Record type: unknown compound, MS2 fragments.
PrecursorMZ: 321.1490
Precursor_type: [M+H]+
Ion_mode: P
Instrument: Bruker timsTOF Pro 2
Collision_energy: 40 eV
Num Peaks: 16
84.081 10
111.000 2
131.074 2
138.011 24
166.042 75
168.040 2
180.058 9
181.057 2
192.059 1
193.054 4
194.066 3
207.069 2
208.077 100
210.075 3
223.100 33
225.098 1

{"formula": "C16H21ClN4O", "smiles": "CCc1nnc(CN2CCN(c3cccc(Cl)c3)CC2C)o1"}
